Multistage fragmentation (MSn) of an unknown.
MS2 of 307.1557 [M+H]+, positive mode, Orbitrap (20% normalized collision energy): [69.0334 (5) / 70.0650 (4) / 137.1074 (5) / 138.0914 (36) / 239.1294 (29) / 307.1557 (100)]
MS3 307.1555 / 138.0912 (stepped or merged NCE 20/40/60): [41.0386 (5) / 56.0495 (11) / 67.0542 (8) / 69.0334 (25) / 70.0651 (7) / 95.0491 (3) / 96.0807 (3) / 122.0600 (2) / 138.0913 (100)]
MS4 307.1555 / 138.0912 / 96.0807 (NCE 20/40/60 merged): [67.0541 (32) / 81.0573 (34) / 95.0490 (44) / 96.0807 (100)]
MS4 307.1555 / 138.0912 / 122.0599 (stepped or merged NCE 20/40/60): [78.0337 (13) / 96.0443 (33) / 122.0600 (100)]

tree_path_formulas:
C18H19N4O+, minus C10H7N3 gives C8H12NO+, minus C2H2O gives C6H10N+
C18H19N4O+, minus C10H7N3 gives C8H12NO+, minus CH4 gives C7H8NO+
Determine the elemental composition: C18H18N4O. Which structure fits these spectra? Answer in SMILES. N#Cc1cnc2ccccc2c1N1CCN(C(=O)C2CC2)CC1.
